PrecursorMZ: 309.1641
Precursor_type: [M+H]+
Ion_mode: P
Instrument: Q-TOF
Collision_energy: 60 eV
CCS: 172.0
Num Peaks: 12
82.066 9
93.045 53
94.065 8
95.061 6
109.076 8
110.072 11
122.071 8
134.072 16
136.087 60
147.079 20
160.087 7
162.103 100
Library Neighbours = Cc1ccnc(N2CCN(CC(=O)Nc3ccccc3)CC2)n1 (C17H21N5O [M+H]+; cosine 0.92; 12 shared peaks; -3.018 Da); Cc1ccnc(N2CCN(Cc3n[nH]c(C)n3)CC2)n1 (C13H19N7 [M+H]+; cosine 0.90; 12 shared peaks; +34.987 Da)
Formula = C14H18F2N6
Fragments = 162.103 C9H12N3+; 160.087 C9H10N3+; 136.087 C7H10N3+; 134.072 C7H8N3+; 122.071 C6H8N3+; 110.072 C5H8N3+; 93.045 C5H5N2+; 82.066 C5H8N+
Groups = tertiary amine, piperazine, imidazole, pyrimidine
Smiles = Cc1ccnc(N2CCN(Cc3nccn3C(F)F)CC2)n1
Name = 2-(4-{[1-(difluoromethyl)-1H-imidazol-2-yl]methyl}piperazin-1-yl)-4-methylpyrimidine
